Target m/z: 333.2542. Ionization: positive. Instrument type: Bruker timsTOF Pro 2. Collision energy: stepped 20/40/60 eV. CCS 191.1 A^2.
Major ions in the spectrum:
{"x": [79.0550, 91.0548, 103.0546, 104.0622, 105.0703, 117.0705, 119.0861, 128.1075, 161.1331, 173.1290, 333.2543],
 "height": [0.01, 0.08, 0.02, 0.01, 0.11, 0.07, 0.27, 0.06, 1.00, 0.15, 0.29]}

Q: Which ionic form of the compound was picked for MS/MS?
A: [M+H]+
Q: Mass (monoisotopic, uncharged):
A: 332.2464
Q: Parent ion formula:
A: C20H33N2O2+
Q: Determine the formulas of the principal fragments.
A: 173.1290 C8H17N2O2+; 161.1331 C12H17+; 128.1075 C7H14NO+; 119.0861 C9H11+; 117.0705 C9H9+; 105.0703 C8H9+; 91.0548 C7H7+
Q: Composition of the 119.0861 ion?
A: C9H11+
Q: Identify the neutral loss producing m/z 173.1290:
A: C12H16
Q: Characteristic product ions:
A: 91.0548 = benzyl/tropylium
Q: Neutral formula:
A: C20H32N2O2
Q: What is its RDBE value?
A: 6
Q: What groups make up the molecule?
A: amide, tertiary amine, benzene ring
Q: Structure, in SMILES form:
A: CC(C)Cc1ccc(C(C)NC(=O)CN(C)CC2CCOC2)cc1
